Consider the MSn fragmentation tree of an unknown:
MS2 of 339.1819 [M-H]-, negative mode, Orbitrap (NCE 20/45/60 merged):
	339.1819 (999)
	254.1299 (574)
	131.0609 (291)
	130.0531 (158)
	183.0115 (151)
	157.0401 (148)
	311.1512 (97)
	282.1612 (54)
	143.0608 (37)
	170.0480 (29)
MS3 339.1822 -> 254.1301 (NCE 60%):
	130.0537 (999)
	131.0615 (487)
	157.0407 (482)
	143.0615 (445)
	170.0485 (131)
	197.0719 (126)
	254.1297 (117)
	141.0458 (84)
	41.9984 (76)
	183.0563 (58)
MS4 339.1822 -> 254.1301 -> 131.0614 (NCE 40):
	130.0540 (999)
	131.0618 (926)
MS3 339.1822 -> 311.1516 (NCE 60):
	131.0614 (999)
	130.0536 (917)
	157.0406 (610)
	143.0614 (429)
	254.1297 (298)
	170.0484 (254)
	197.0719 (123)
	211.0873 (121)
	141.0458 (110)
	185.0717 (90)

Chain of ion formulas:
C19H23N4O2- -(C4H7NO)-> C15H16N3O- -(C7H9NO)-> C8H7N2-
C19H23N4O2- -(C2H4)-> C17H19N4O2-
Formula	C19H24N4O2
Smiles	N1(C2CC2)CCC(C(=O)Nc2ccc3[nH]c(C(=O)NC)cc3c2)CC1
